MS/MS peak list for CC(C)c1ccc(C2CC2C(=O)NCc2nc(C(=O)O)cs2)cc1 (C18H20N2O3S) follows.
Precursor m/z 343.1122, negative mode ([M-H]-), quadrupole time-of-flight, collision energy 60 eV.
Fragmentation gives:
# mass/charge;intensity;label
70.9839;17;
97.9928;26;
111.0020;23;C4H3N2S-
113.0171;100;C4H5N2S-
119.0242;4;
125.0160;5;
132.0323;2;
133.0396;2;
140.0044;4;C5H4N2OS-
143.0862;9;C11H11-
226.1284;3;
242.0611;4;
263.1186;5;
Ion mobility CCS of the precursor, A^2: 202.2
